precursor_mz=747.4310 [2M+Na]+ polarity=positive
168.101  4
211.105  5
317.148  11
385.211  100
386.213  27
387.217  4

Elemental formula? C20H30N2O4
Annotate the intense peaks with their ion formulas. 385.211 C20H30N2NaO4+, 317.148 C15H22N2NaO4+, 211.105 C8H16N2NaO3+, 168.101 C9H14NO2+
Anyone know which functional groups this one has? methoxy, urea, benzene ring, morpholine
Annotation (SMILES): COCC1CN(C(=O)NCc2ccccc2OC2CCCC2)CC(C)O1
MS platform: Bruker timsTOF Pro 2
Which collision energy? 60 eV
CCS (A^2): 271.0
